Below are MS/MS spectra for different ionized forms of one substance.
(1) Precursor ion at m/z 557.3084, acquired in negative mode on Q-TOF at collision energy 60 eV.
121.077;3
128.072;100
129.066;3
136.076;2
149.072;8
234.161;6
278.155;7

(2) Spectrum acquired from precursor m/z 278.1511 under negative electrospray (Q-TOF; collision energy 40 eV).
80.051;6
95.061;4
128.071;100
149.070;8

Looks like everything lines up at 279.1578 from 557.3084 as [2M-H]-, 279.1584 from 278.1511 as [M-H]- neutral.
Question: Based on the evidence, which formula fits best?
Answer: C14H21N3O3
Question: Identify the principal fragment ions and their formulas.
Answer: from the [M-H]- precursor, 149.070 C8H9N2O-; 128.071 C6H10NO2-; 95.061 C5H7N2-; 80.051 C5H6N-
Question: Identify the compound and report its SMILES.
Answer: Cc1nn(C)cc1CCC(=O)N1CCCCC1C(=O)O
